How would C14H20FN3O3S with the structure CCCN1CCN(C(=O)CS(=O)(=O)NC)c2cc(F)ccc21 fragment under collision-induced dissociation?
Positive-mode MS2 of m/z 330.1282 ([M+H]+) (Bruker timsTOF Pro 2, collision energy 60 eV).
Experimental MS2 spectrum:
+++, >30% at m/z 136.055 [C8H7FN+]	137.054	150.063	151.069	163.067 [C9H8FN2+]	165.083 [C9H10FN2+].
++, 5-30% at m/z 109.045 [C7H6F+]	110.042 [C6H5FN+]	124.056 [C7H7FN+]	149.053	164.075	177.083 [C10H10FN2+].
